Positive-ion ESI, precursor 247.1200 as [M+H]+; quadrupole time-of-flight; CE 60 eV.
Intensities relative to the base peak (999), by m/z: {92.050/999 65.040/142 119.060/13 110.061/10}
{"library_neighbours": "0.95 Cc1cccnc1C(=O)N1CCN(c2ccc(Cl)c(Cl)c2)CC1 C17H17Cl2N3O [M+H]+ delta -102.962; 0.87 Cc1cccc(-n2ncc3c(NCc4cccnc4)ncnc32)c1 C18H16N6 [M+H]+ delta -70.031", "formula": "C12H14N4O2", "fragments": "92.050 C6H6N+", "smiles": "c1(C(=O)NC(C)c2nc(C)no2)cccc(C)n1", "name": "6-methyl-N-[1-(3-methyl-1,2,4-oxadiazol-5-yl)ethyl]pyridine-2-carboxamide"}
